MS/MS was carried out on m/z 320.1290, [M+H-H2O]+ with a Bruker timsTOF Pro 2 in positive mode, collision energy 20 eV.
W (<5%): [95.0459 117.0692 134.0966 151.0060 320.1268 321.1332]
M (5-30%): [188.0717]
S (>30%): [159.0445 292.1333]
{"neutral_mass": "337.1314", "precursor_ion": "C20H18NO3+", "fragments": "292.1333 C19H18NO2+; 188.0717 C11H10NO2+; 159.0445 C10H7O2+", "neutral_losses": "CO (carbon monoxide) to 292.1333", "formula": "C20H19NO4", "rdbe": "12", "groups": "carboxylic acid, amide, benzene ring, furan", "smiles": "Cc1c(C(=O)NCC(C)(C(=O)O)c2ccccc2)oc2ccccc12", "name": "2-methyl-3-[(3-methyl-1-benzofuran-2-yl)formamido]-2-phenylpropanoic acid"}
